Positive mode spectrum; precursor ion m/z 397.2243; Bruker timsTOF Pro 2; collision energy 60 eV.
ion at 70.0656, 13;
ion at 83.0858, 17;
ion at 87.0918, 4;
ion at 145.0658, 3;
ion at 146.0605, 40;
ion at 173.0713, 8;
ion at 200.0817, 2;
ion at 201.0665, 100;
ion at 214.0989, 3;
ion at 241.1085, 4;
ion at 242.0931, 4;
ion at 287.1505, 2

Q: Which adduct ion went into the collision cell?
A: [M+H]+
Q: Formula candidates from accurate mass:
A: C22H28N4O3 (+2.2 ppm), C16H29N8O2P (+4.8 ppm), C20H38Cl2O3 (-7.0 ppm), C18H24N10O (+9.0 ppm); 63 CHNOPSFCl formulas within 10 ppm
Q: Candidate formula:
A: C22H28N4O3
Q: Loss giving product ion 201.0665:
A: C11H20N2O
Q: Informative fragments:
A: 70.0656 = pyrrolinium (proline/pyrrolidine immonium)
Q: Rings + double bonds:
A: 11
Q: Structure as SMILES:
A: COc1ccc(-c2cc(C(=O)NC3CCN(C(=O)C4CCCCC4)C3)[nH]n2)cc1
Q: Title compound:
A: N-(1-cyclohexanecarbonylpyrrolidin-3-yl)-3-(4-methoxyphenyl)-1H-pyrazole-5-carboxamide
